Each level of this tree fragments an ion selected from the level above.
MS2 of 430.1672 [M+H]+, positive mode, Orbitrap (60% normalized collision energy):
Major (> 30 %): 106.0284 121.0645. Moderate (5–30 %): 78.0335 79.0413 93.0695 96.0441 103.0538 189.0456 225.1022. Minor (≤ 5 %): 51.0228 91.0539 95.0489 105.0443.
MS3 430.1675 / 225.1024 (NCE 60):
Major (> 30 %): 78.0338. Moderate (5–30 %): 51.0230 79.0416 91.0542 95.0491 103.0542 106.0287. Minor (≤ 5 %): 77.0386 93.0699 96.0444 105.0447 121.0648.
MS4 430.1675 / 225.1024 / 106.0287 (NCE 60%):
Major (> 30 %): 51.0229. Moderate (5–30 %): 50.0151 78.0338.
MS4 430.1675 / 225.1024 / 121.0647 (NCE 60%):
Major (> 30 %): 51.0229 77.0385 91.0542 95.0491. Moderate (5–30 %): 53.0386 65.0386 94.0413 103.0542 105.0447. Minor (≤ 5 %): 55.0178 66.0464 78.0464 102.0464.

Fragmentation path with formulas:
C24H21FN5O2+, minus C10H8FN3O gives C14H13N2O+, minus C8H9N gives C6H4NO+
- Top-ranked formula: C24H20FN5O2
- Which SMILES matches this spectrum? CC(NC(=O)c1cn[nH]c1-c1ccccc1F)c1ccc(NC(=O)c2ccncc2)cc1
